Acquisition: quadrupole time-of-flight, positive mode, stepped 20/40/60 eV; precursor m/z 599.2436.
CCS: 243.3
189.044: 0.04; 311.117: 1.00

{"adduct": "[2M+Na]+", "neutral_mass": "288.1274", "formula": "C16H17FN2O2"}
